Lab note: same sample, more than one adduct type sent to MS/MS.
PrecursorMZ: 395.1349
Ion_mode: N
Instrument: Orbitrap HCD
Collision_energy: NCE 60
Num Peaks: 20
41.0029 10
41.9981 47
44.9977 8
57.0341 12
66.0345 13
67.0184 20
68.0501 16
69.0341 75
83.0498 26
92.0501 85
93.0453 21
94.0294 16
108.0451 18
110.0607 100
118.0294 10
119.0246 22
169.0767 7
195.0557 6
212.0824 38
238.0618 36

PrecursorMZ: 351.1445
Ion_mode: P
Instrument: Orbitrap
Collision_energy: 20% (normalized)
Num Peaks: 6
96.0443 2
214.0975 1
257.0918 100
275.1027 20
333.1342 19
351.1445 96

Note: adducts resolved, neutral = 350.1367 from 395.1349 as [M+HCOO]-; 350.1372 from 351.1445 as [M+H]+.
formula	C19H18N4O3
fragments	from the [M+H]+ precursor, 333.1342 C19H17N4O2+, 257.0918 C14H13N2O3+
smiles	Cc1noc(C)c1CC(=O)Nc1cccc(C(=O)Nc2ccccn2)c1
